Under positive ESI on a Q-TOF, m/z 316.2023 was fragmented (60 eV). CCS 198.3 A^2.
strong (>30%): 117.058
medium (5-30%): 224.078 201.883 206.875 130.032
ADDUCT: [M+H]+
CANDIDATE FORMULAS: C10H27ClFN7O (+0.2 ppm), C18H25N3O2 (+1.1 ppm), C16H30NO3P (-4.1 ppm), C11H22FN9O (+6.0 ppm), C12H27F2N3O4 (-6.2 ppm); 18 CHNOPSFCl formulas within 10 ppm
FORMULA: C18H25N3O2
FRAGMENTS: 117.058 C8H7N+
SMILES: CC(C)CN1CC(C(=O)N2CCC(c3ccccn3)C2)CC1=O
